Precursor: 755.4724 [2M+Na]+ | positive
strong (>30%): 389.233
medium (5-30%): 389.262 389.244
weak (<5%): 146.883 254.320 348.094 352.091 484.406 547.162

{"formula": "C22H30N4O", "precursor_ion": "C44H60N8NaO2+", "instrument": "Bruker timsTOF Pro 2", "collision_energy": "40 eV", "ccs": "272.0"}
